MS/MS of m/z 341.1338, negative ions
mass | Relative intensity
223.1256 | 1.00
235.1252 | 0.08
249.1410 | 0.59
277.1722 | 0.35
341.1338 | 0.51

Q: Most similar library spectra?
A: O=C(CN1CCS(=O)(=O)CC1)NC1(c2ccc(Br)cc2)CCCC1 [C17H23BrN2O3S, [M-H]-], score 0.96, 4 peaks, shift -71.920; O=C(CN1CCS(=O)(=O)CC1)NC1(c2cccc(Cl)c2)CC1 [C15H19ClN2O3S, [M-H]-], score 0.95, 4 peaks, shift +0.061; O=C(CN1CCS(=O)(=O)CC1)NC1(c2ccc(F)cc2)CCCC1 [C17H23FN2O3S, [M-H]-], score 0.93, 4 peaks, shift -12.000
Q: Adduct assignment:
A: [M-H]-
Q: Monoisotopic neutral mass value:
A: 342.1413
Q: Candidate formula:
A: C16H23FN2O3S
Q: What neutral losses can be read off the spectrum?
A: O2S (sulfur dioxide) to 277.1722
Q: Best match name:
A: 2-(1,1-dioxo-1lambda6-thiomorpholin-4-yl)-N-[1-(4-fluorophenyl)-2-methylpropyl]acetamide
Q: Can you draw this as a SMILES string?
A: c1cc(F)ccc1C(NC(=O)CN1CCS(=O)(=O)CC1)C(C)C
Q: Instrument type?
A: Bruker timsTOF Pro 2
Q: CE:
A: 20 eV
Q: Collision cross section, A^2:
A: 178.2
